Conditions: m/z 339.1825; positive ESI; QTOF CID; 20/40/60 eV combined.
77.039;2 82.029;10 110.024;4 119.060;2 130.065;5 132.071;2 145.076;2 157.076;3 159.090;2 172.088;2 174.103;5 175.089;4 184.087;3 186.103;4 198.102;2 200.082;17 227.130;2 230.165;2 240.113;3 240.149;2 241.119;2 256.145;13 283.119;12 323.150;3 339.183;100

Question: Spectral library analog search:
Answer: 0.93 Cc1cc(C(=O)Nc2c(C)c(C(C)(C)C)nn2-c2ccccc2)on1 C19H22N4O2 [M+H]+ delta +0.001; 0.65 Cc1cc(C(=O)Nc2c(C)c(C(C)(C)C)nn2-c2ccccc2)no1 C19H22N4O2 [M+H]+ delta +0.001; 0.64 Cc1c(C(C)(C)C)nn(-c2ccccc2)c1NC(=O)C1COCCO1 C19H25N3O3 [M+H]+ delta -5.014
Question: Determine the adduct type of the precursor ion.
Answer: [M+H-H2O]+
Question: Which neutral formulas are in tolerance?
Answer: C19H24N4O3 (+2.7 ppm), C17H26F2N4S (+3.3 ppm), C17H21FN8 (-4.3 ppm), C19H27ClF2N2 (+7.6 ppm); 48 CHNOPSFCl formulas within 10 ppm
Question: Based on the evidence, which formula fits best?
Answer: C19H24N4O3
Question: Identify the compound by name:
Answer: N-[(1-acetylpyrrolidin-3-yl)methyl]-1-(4-methoxyphenyl)-5-methyl-1H-pyrazole-3-carboxamide
Question: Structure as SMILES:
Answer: COc1ccc(-n2nc(C(=O)NCC3CCN(C(C)=O)C3)cc2C)cc1
